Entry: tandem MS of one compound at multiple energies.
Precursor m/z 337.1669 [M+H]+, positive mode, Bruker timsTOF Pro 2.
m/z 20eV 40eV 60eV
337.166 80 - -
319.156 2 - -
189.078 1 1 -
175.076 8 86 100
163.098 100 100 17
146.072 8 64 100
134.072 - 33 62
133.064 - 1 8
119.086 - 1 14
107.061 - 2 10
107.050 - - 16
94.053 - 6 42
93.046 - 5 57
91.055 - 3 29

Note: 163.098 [C8H11N4+] is the top peak at low CE, replaced by 175.076 [C11H11O2+] once the energy is high.
Formula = C19H20N4O2
Smiles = O=C(NCCc1nnc2ccccn12)c1cc2c(cc1O)CCCC2
Name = 3-hydroxy-N-(2-{[1,2,4]triazolo[4,3-a]pyridin-3-yl}ethyl)-5,6,7,8-tetrahydronaphthalene-2-carboxamide
